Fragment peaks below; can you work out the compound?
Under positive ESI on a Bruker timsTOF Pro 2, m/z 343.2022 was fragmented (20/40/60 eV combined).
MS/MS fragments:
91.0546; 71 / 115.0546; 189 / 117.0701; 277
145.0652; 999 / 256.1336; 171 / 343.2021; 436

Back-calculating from [M+H]+, 343.2022 - 1.0073 yields a neutral mass of 342.1949 Da.
10 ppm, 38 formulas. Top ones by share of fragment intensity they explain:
C20H26N2O3 +1.7 ppm, 100%
C14H27N6O2P +4.7 ppm, 100%
C13H23FN8O2 +6.2 ppm, 100%
C16H22N8O +9.5 ppm, 90%
Result: C20H26N2O3 (+1.7 ppm, RDBE 9). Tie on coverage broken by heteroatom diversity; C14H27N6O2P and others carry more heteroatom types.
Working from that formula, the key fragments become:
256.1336 C16H18NO2+, loss of morpholine (C4H9NO)
145.0652 C10H9O+, loss of C10H18N2O2
117.0701 C9H9+, loss of C11H18N2O3
115.0546 C9H7+, loss of C11H20N2O3
91.0546 C7H7+, loss of C13H20N2O3; benzyl/tropylium
Assigned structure O=C(c1ccc2c(c1)CCC2)N1CCCC(C(=O)N2CCOCC2)C1; molecular formula C20H26N2O3.
